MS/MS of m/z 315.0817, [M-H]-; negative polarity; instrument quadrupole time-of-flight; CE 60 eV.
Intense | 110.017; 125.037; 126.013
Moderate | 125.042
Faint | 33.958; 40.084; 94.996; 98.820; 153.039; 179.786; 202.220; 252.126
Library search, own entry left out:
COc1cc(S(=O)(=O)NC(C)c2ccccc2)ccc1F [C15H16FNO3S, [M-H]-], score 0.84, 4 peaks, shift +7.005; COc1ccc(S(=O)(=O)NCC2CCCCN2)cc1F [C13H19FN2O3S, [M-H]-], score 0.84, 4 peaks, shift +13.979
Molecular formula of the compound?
C13H17FN2O4S
Major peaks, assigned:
110.017 C6H3FO-
Substructures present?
lactam; methoxy; sulfonamide; benzene ring; aryl fluoride
Name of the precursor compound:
N-(4,4-dimethyl-2-oxopyrrolidin-3-yl)-3-fluoro-4-methoxybenzene-1-sulfonamide
Structure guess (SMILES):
COc1ccc(S(=O)(=O)NC2C(=O)NCC2(C)C)cc1F
